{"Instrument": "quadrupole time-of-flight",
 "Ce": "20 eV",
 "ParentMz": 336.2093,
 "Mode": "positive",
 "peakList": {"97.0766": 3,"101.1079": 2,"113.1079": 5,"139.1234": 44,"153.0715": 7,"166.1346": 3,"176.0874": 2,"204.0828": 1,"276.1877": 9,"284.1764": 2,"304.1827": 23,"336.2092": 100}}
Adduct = [M+H]+
Neutral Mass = 335.2009
Precursor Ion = C18H27FN3O2+
Formula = C18H26FN3O2
Smiles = C(=O)(N1CC(N2CCN(C)CC2)C1)C(C)(OC)c1ccccc1F
